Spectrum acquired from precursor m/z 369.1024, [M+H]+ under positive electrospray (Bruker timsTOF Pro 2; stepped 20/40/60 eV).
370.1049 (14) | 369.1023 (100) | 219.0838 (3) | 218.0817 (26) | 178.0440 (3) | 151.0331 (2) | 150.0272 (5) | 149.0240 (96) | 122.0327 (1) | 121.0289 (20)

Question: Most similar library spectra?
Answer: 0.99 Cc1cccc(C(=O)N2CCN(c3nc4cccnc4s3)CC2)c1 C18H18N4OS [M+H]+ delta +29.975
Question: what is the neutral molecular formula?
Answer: C18H16N4O3S
Question: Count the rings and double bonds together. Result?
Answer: 13
Question: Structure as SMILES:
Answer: O=C(c1ccc2c(c1)OCO2)N1CCN(c2ncnc3ccsc23)CC1
Question: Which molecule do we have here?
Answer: 1-(1,3-dioxaindane-5-carbonyl)-4-{thieno[3,2-d]pyrimidin-4-yl}piperazine
